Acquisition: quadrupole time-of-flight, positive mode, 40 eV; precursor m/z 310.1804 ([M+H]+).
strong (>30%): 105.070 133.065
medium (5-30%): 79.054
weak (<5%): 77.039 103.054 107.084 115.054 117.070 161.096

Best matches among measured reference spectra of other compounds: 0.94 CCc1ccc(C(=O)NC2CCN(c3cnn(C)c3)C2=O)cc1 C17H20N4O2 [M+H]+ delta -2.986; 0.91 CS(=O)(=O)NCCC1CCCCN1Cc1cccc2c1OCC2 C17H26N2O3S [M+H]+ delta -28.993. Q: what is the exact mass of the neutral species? 309.1729. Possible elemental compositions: C20H23NO2 (+0.8 ppm), C14H29Cl2N3 (-2.4 ppm), C10H24FN7OS (-5.1 ppm), C12H28ClN5S (-7.3 ppm); 22 CHNOPSFCl formulas within 10 ppm. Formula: C20H23NO2. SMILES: CCOc1cccc(C2CC2NC(=O)c2ccc(C)c(C)c2)c1.
